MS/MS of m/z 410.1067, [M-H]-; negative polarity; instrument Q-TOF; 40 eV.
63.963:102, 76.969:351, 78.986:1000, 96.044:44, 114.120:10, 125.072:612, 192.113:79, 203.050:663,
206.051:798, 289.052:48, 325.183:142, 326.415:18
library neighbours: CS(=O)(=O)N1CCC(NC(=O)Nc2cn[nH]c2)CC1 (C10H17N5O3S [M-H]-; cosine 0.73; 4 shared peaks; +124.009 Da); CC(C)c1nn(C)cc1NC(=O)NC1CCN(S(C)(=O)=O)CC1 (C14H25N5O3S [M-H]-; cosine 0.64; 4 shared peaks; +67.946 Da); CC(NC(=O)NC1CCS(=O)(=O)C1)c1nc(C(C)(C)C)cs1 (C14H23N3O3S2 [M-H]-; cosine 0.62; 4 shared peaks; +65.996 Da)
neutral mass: 411.1132
formula: C17H22ClN5O3S
precursor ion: C17H21ClN5O3S-
fragments: 125.072 C6H9N2O-; 96.044 C5H6NO-; 78.986 CH3O2S-; 76.969 CHO2S-; 63.963 O2S-
rdbe: 9
smiles: Cc1cc(C)n(-c2ccc(Cl)c(C(=O)NC3CCCN(S(C)(=O)=O)C3)n2)n1
